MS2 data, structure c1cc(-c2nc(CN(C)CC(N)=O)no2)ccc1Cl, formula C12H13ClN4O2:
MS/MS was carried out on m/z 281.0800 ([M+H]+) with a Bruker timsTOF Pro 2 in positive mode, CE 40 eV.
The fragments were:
m/z: 138.9946 101.0716 111.0004 138.0109 163.0196 112.1145 236.0564 193.0162 73.0766
Relative intensity: 100 39 19 11 10 4 3 3 3
assignment: - [C4H9N2O+] [C6H4Cl+] - - - - [C9H6ClN2O+] [C3H9N2+]
